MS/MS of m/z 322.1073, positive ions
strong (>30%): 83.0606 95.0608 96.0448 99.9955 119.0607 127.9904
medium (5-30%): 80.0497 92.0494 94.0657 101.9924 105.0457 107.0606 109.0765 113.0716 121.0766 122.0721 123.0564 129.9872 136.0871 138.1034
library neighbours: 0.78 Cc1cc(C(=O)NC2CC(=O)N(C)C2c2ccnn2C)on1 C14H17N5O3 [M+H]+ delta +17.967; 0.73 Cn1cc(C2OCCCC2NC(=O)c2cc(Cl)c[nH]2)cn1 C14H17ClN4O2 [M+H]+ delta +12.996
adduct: [M+H]+
formula: C14H16ClN5O2
groups: amide, lactam, pyrazole, aryl chloride
smiles: CN1C(=O)CC(NC(=O)c2cc(Cl)c[nH]2)C1c1ccnn1C
instrument: Bruker timsTOF Pro 2
collision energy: 60 eV
ccs: 181.5
